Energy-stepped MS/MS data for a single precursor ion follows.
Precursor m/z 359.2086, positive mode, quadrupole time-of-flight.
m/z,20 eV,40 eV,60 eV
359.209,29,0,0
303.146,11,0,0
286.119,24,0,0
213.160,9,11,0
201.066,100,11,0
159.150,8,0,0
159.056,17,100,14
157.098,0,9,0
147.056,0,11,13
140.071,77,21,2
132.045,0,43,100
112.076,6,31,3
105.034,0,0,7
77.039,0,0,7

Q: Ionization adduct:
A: [M+H]+
Q: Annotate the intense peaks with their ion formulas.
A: 303.146 C15H19N4O3+; 286.119 C15H16N3O3+; 213.160 C11H21N2O2+; 201.066 C11H9N2O2+; 159.056 C9H7N2O+; 147.056 C8H7N2O+; 140.071 C7H10NO2+; 112.076 C6H10NO+
Q: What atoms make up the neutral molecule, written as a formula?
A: C19H26N4O3
Q: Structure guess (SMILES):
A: CCN(CC(=O)NC(C)(C)C)C(=O)CCn1ncc(=O)c2ccccc21
